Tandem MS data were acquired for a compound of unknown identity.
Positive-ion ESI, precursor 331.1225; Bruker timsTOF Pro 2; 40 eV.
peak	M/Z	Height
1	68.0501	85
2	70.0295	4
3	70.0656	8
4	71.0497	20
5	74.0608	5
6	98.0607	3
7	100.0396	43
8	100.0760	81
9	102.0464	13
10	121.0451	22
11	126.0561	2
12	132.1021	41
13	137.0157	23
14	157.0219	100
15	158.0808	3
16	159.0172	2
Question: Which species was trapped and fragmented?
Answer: [M+H]+
Question: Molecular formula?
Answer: C15H20ClFN2O3
Question: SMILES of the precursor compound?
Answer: COC1CN(C(=O)NC(C)c2c(F)cccc2Cl)CC1OC
